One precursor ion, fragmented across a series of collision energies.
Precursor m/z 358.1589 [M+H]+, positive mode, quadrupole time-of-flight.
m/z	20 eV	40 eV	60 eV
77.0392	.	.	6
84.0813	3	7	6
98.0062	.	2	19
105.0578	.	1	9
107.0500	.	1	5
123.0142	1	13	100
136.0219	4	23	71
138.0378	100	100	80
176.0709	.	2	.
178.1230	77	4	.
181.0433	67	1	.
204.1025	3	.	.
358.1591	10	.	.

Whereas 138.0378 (C7H8NS+) is the most intense fragment under gentle conditions, 123.0142 (C6H5NS+) prevails under harsh ones.
1. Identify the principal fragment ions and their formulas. 181.0433 C8H9N2OS+, 178.1230 C11H16NO+, 138.0378 C7H8NS+, 136.0219 C7H6NS+, 123.0142 C6H5NS+, 98.0062 C4H4NS+
2. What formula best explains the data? C19H23N3O2S
3. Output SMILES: O=C(NC(c1nccs1)C1CC1)N1CCC(Oc2ccccc2)CC1
